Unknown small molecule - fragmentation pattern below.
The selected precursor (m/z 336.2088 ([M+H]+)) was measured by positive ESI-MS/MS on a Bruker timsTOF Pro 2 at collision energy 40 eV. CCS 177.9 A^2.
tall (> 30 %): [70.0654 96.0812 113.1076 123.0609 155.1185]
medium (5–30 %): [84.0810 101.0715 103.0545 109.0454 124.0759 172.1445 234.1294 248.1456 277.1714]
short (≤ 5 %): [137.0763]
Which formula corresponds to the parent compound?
C18H26FN3O2
Substructures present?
amide, tertiary amine, benzene ring, piperidine, aryl fluoride
Proposed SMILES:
CNC(=O)CN1CCC(NC(=O)CC(C)c2ccccc2F)CC1
Give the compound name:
3-(2-fluorophenyl)-N-{1-[(methylcarbamoyl)methyl]piperidin-4-yl}butanamide
